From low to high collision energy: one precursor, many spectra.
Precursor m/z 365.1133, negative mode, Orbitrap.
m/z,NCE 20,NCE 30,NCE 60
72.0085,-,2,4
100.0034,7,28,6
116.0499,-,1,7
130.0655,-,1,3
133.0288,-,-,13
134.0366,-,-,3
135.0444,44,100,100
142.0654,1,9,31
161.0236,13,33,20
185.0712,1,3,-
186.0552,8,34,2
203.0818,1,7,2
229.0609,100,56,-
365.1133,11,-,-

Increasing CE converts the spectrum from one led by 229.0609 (C12H9N2O3-) to one led by 135.0444 (C8H7O2-).
Adduct	[M-H]-
Formula	C20H18N2O5
Smiles	O=C(C=Cc1ccc(O)c(O)c1)NC(Cc1c[nH]c2ccccc12)C(=O)O
Name	N-Caffeoyltryptophan
Main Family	Rubiaceae
